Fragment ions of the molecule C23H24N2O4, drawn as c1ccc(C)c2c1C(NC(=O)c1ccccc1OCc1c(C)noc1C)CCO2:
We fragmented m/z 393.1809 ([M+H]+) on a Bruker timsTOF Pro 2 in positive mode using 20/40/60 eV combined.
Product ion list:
• 256.134 → 999 "C16H18NO2+"
• 110.060 → 264 "C6H8NO+"
• 68.049 → 141 "C4H6N+"
• 138.055 → 45 "C7H8NO2+"
• 121.028 → 44 "C7H5O2+"
